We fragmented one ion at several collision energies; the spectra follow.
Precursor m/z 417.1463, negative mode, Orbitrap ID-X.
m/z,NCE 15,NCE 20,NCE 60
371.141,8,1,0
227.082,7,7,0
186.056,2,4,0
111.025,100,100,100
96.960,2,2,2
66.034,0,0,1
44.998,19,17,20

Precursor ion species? [M+HCOO]-. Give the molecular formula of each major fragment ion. 111.025 C6H4FO-, 44.998 CHO2-. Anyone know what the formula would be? C20H21FN2O4. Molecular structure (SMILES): COC(=O)C1CC(Oc2ccccc2F)CN1C(=O)Nc1cccc(C)c1.
